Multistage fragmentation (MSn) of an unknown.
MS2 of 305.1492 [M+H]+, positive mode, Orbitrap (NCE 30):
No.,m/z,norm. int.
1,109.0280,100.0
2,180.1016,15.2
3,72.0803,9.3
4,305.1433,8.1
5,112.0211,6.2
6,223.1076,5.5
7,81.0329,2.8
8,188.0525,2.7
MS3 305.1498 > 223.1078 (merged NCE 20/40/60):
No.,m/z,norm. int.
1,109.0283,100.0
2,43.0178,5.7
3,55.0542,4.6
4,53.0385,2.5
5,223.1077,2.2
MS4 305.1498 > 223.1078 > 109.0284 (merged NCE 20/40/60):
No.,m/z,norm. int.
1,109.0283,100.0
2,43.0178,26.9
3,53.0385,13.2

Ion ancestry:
C16H21N2O4+ -(C5H6O)-> C11H15N2O3+ -(C5H10N2O)-> C6H5O2+
- Anyone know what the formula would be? C16H20N2O4
- Resolved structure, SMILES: c1cc(C(=O)NCCCCNC(=O)c2ccoc2C)c(C)o1
